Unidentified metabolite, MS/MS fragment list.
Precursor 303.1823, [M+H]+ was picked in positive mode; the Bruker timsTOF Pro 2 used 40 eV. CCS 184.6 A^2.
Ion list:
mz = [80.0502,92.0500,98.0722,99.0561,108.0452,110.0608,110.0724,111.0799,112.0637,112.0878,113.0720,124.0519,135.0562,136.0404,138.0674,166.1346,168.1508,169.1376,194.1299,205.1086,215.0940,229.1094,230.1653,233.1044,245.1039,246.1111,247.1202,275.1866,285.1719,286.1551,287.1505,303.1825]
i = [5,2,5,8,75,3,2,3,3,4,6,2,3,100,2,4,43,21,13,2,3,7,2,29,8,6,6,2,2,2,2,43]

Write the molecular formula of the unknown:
C16H22N4O2
Enter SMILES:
Cc1cc(C(=O)Nc2cc(CC(C)(C)C)nn2C)cc(O)n1
